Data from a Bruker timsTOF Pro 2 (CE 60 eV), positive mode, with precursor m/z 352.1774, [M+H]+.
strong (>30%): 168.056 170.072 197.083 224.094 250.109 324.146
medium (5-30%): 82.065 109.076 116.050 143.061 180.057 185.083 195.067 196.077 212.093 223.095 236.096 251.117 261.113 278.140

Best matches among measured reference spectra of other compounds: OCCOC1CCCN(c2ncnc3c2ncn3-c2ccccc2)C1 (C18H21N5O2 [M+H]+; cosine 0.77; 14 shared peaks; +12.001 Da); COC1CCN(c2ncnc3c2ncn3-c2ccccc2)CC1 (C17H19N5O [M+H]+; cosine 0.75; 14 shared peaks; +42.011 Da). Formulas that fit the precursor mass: C13H27Cl2N7 (-1.1 ppm), C19H21N5O2 (+1.7 ppm), C11H26ClN9S (-5.5 ppm), C15H27ClFN3O3 (-6.8 ppm); 41 CHNOPSFCl formulas within 10 ppm. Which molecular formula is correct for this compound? C19H21N5O2. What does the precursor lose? C2H4 (ethylene) to 324.146. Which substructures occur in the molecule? ester; benzene ring; piperidine; pyrazole; pyrimidine. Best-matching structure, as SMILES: CCOC(=O)C1CCN(c2ncnc3c2cnn3-c2ccccc2)CC1.
